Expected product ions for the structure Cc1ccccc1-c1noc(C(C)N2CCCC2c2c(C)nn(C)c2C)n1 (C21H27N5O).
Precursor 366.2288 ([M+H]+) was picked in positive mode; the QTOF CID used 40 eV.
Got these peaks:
# Abundant
163.124 [C10H15N2+]
# Less abundant
96.081 [C6H10N+],111.092 [C6H11N2+],123.092 [C7H11N2+],206.166 [C12H20N3+]
# Low abundance
137.108 [C8H13N2+],148.100 [C9H12N2+],158.097,159.093 [C10H11N2+],161.108 [C10H13N2+],165.137,185.108
